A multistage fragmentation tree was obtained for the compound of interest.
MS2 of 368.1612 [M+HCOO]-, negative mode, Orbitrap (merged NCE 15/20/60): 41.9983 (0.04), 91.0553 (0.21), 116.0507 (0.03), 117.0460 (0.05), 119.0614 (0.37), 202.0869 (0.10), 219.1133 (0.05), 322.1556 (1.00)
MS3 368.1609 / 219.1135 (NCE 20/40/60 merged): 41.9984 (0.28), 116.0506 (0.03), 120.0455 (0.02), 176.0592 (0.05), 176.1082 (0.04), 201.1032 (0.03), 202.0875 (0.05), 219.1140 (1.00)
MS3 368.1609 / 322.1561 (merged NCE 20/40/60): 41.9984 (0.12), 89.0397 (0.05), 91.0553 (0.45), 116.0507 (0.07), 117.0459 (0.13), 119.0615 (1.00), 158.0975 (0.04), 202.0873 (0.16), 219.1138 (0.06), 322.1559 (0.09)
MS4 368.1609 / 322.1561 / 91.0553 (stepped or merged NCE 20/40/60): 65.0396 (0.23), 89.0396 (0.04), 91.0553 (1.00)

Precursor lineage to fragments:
C20H22N3O4-, minus C8H7NO2 gives C12H15N2O2-
C20H22N3O4-, minus CH2O2 gives C19H20N3O2-
{"formula": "C19H21N3O2", "smiles": "c1ccccc1C(=O)NC(C(=O)NN=Cc1ccccc1)C(C)C"}
